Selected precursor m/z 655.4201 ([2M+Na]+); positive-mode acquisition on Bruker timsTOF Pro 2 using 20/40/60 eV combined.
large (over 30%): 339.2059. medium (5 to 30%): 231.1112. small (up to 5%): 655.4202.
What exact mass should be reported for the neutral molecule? 316.2151. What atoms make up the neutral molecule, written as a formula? C19H28N2O2. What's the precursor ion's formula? C38H56N4NaO4+. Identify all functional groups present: amide. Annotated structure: CC(C)(C)c1cnc(CCC(=O)N2CC3(CCC3)C2C2CC2)o1.
